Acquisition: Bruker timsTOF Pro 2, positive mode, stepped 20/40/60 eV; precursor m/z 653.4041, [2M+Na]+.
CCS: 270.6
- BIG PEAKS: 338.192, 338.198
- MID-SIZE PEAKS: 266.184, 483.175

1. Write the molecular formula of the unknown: C17H25N5O
2. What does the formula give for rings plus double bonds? 8
